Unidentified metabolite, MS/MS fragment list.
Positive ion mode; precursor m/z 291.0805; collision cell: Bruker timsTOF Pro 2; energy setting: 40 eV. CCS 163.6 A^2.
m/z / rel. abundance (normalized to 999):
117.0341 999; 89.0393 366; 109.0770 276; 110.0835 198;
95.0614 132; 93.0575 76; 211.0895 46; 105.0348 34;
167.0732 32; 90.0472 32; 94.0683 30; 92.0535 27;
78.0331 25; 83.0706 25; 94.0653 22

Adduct [M+H]+ -> M = 291.0805 - 1.0073 = 290.0732 Da
Taking C14H14N2O3S from the 52 candidates at 10 ppm (+2.4 ppm error, RDBE 9).
Product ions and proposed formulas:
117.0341 C8H5O+, loss of C6H10N2O2S
110.0835 C6H10N2+, loss of C8H5O3S
109.0770 C6H9N2+, loss of C8H6O3S
95.0614 C5H7N2+, loss of C9H8O3S
93.0575 C6H7N+, loss of C8H8NO3S
90.0472 C7H6+, loss of C7H9N2O3S
89.0393 C7H5+, loss of C7H10N2O3S
Rough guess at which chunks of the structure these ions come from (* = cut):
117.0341 *c1cccc2ccoc12
110.0835 *NC1(C#N)CC1(C)C
109.0770 *NC1(C#N)CC1(C)C
93.0575 *C1(C#N)CC1(C)C
This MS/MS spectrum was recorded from CC1(C)CC1(C#N)NS(=O)(=O)c1cccc2ccoc12, which has the formula C14H14N2O3S.
